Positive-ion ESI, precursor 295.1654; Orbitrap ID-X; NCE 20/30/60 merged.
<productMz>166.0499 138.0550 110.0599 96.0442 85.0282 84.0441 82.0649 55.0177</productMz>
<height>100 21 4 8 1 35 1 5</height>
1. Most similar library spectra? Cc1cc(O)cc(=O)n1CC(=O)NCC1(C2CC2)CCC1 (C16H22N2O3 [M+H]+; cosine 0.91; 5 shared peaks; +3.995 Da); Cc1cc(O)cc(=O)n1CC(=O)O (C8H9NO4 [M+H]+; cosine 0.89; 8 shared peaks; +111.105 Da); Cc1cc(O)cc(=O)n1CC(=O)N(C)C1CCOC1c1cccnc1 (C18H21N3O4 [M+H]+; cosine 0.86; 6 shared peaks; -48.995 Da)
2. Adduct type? [M+H]+
3. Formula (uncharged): C15H22N2O4
4. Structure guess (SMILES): C1COCCC1(CC)NC(=O)Cn1c(C)cc(O)cc1=O
